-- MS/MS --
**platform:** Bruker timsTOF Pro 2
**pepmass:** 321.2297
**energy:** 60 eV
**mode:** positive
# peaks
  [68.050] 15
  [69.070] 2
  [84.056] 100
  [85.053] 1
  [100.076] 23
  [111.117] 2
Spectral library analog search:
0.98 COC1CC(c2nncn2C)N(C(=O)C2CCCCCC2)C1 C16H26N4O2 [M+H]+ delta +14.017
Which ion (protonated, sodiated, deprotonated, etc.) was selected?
[M+H]+
What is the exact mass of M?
320.2212
Formula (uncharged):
C17H28N4O2
Candidate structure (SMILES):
COC1CC(c2nncn2C)N(C(=O)C2CCC(C)(C)CC2)C1
